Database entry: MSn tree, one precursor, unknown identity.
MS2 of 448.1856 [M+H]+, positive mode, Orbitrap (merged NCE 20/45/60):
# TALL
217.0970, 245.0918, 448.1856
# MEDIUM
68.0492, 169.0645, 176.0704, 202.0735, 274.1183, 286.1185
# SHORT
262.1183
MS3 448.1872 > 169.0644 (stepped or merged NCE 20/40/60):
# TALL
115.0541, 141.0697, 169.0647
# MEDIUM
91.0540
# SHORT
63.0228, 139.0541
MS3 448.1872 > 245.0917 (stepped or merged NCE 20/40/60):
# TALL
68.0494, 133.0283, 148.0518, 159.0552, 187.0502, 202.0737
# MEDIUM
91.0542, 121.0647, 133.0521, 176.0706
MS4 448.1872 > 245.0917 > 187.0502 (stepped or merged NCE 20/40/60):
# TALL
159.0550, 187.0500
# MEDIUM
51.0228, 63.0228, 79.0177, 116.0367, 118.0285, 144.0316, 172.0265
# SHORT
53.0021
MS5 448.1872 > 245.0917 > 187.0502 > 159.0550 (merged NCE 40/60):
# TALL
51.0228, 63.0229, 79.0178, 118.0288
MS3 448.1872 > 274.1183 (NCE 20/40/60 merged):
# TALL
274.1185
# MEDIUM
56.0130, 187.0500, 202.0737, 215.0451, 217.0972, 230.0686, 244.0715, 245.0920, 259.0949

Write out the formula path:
C25H26N3O5+ -(C13H17N3O4)-> C12H9O+
C25H26N3O5+ -(C12H13NO2)-> C13H13N2O3+ -(C3H6O)-> C10H7N2O2+ -(CO)-> C9H7N2O+
C25H26N3O5+ -(C11H10O2)-> C14H16N3O3+
Formula: C25H25N3O5
Smiles: COc1ccc(OC)c(-c2cc(C(=O)N3CCC4(CC3)OC(=O)c3ccccc34)n(C)n2)c1
